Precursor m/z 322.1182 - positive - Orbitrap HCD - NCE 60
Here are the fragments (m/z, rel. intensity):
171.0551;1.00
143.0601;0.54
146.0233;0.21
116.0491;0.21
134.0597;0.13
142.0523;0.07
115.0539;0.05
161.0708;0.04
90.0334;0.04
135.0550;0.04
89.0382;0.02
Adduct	[M+H]+
Precursor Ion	C18H16N3O3+
Formula	C18H15N3O3
Groups	ester, amide, methoxy, benzene ring, pyrazole
Smiles	COC(=O)c1ccccc1NC(=O)c1ccc(-n2cccn2)cc1
